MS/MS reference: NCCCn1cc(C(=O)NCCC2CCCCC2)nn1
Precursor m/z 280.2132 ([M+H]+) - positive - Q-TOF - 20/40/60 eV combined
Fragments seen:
strong (>30%): 125.0716 252.2080
medium (5-30%): 97.0767 124.0876 128.1440 [C8H18N+] 263.1876 [C14H23N4O+] 280.2144 [C14H26N5O+]
weak (<5%): 84.0448 [C4H6NO+] 85.0764 99.0923 111.1174 [C8H15+] 166.1235 209.1659
